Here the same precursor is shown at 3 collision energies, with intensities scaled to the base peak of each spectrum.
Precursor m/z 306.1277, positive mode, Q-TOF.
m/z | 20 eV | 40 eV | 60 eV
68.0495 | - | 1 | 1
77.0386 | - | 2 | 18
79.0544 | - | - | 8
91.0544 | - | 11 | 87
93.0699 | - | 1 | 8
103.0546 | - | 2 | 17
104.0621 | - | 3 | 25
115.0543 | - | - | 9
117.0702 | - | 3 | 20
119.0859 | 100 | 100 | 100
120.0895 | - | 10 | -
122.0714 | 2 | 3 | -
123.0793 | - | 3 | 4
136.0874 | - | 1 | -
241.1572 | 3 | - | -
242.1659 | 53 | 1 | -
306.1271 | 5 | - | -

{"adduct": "[M+H]+", "fragments": "119.0859 C9H11+, 117.0702 C9H9+, 104.0621 C8H8+, 103.0546 C8H7+, 91.0544 C7H7+, 77.0386 C6H5+", "formula": "C15H19N3O2S", "smiles": "Cc1ccc(CS(=O)(=O)Cc2nc(C3CC3)n[nH]2)cc1C"}
